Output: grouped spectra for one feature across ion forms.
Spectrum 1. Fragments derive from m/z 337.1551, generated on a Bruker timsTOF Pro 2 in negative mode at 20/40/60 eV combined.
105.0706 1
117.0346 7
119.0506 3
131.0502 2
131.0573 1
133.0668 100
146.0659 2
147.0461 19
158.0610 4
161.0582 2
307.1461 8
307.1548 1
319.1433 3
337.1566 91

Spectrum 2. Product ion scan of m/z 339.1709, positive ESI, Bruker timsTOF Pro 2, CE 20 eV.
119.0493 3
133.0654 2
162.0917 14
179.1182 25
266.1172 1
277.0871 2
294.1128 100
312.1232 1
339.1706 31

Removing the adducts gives 338.1624 from 337.1551 as [M-H]-; 338.1636 from 339.1709 as [M+H]+.
{"formula": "C20H22N2O3", "fragments": "from the [M-H]- precursor, 307.1461 C19H19N2O2-, 158.0610 C10H8NO-, 147.0461 C9H7O2-, 133.0668 C9H9O-, 117.0346 C8H5O-", "smiles": "CCNC(=O)c1cccc(CNC(=O)C2COc3ccccc3C2)c1"}
